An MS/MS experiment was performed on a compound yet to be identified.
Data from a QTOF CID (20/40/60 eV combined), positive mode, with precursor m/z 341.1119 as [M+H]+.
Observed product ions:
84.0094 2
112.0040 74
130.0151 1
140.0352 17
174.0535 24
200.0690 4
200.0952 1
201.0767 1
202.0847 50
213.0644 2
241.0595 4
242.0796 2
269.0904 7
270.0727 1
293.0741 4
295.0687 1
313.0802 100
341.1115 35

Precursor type [M+H]+; M(neutral) = 341.1119 - 1.0073 = 340.1046 Da.
Of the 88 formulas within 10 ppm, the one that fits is C16H15F3N2O3 (+3.4 ppm, RDBE 9).
Going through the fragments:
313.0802 C14H12F3N2O3+, loss of ethylene (C2H4)
293.0741 C14H11F2N2O3+, loss of C2H5F
269.0904 C13H12F3N2O+, loss of C3H4O2
241.0595 C11H8F3N2O+, loss of C5H8O2
202.0847 C10H11F3N+, loss of C6H5NO3
200.0690 C10H9F3N+, loss of C6H7NO3
174.0535 C8H7F3N+, loss of C8H9NO3
140.0352 C6H6NO3+, loss of C10H10F3N
112.0040 C4H2NO3+, loss of C12H14F3N
Proposed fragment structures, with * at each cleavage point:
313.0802 *Oc1nc(C(=O)N2CCCc3c2cccc3C(F)(F)F)co1
202.0847 *N1CCCc2c1cccc2C(F)(F)F
200.0690 *N1CCCc2c1cccc2C(F)(F)F
140.0352 *C(=O)c1coc(OCC)n1
The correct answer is 1-(2-ethoxy-1,3-oxazole-4-carbonyl)-5-(trifluoromethyl)-1,2,3,4-tetrahydroquinoline, C16H15F3N2O3, SMILES CCOc1nc(C(=O)N2CCCc3c2cccc3C(F)(F)F)co1.
